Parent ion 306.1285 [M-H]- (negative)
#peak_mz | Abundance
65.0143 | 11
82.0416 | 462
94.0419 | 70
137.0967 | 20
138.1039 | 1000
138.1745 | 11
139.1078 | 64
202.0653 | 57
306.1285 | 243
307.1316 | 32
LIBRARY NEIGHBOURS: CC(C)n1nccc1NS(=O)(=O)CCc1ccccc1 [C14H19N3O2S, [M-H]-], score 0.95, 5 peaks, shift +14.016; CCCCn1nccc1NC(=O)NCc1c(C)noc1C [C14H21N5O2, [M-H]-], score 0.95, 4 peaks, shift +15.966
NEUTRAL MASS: 307.1354
FORMULA: C15H21N3O2S
SMILES: S(=O)(=O)(CCc1ccccc1)Nc1ccnn1CC(C)C
INSTRUMENT: Bruker timsTOF Pro 2
COLLISION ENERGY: stepped 20/40/60 eV
CCS: 175.3
